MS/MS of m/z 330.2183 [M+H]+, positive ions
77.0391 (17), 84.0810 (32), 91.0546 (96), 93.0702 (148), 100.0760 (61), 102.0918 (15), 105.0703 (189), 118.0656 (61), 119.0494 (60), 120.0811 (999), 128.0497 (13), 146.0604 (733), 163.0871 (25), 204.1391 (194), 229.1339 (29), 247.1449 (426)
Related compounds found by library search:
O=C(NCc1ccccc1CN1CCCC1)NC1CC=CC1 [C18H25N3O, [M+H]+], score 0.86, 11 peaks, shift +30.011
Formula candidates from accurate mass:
C19H27N3O2 (+2.1 ppm), C14H27F4N3O (+6.1 ppm), C16H31N3O2S (-8.1 ppm), C17H26F3N3 (+9.5 ppm); 19 CHNOPSFCl formulas within 10 ppm
Elemental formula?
C19H27N3O2
Structural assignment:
O=C(NCc1ccccc1CN1CCCC1CO)NC1CC=CC1
What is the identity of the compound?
3-(cyclopent-3-en-1-yl)-1-[(2-{[2-(hydroxymethyl)pyrrolidin-1-yl]methyl}phenyl)methyl]urea
Which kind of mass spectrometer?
Bruker timsTOF Pro 2
CE:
40 eV
Collision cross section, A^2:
179.7
